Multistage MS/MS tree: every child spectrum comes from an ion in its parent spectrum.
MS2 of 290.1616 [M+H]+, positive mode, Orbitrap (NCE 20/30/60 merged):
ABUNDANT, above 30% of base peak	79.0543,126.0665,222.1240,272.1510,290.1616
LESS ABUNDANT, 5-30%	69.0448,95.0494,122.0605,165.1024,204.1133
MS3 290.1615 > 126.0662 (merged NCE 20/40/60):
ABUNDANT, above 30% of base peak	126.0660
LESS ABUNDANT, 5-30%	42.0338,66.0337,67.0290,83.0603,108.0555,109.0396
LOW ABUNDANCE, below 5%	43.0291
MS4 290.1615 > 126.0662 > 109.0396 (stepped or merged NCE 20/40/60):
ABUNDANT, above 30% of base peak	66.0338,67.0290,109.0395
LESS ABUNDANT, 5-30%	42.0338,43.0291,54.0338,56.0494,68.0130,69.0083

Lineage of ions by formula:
C14H20N5O2+ -(C9H12N2O)-> C5H8N3O+ -(H3N)-> C5H5N2O+
{"formula": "C14H19N5O2", "smiles": "Cc1cc(=O)[nH]c(NC2CC(Cn3cccn3)CC2O)n1", "name": "rac-2-{[(1R,2R)-2-hydroxy-4-[(1H-pyrazol-1-yl)methyl]cyclopentyl]amino}-6-methylpyrimidin-4-ol"}
